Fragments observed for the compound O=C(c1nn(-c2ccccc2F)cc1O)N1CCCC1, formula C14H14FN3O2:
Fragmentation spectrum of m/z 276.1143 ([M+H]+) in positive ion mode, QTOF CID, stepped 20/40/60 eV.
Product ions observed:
72.082:5 75.024:3 95.030:17 102.035:5 122.041:31 123.040:3 150.036:3 205.042:100 276.115:58
